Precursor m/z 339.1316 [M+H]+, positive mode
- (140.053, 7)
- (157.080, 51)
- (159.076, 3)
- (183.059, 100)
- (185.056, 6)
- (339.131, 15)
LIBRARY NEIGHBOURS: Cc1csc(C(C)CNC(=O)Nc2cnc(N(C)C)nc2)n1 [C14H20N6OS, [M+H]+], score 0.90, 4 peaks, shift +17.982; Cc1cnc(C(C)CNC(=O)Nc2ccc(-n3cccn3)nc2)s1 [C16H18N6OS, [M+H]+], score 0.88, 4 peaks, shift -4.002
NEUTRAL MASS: 338.1235
CANDIDATE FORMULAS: C7H15F5N8O2 (+1.5 ppm), C14H21ClF6 (+2.1 ppm), C15H22N4OS2 (+2.4 ppm); 69 CHNOPSFCl formulas within 10 ppm
FORMULA: C15H22N4OS2
RDBE: 7
GROUPS: urea; thiazole
SMILES: Cc1nc(C)c(CCNC(=O)NCCc2nc(C)c(C)s2)s1
INSTRUMENT: Bruker timsTOF Pro 2
COLLISION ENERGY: 20 eV
CCS: 171.3
